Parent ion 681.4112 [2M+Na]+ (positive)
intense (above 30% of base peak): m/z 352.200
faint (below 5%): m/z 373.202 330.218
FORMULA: C19H27N3O2
INSTRUMENT: Bruker timsTOF Pro 2
COLLISION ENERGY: 20 eV
CCS: 258.8
